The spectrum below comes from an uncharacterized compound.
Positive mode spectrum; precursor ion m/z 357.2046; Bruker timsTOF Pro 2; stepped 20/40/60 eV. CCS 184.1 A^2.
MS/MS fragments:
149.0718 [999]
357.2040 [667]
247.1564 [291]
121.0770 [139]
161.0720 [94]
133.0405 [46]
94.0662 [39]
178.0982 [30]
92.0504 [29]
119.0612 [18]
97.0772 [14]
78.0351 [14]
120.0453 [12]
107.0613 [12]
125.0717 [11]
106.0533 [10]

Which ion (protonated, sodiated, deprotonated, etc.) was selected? [M+H]+
Mass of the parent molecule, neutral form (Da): 356.1961
What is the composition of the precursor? C18H25N6O2+
Which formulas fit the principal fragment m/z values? 247.1564 C13H19N4O+, 149.0718 C8H9N2O+, 121.0770 C7H9N2+
Composition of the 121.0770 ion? C7H9N2+
Which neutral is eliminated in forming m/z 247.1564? C5H6N2O
Which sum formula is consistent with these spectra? C18H24N6O2
Total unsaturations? 10
Groups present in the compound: amide, tertiary amine, pyridine, piperazine
Canonical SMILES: CN(C)c1ccncc1C(=O)N1CCN(C)C(c2nc(C3CC3)no2)C1
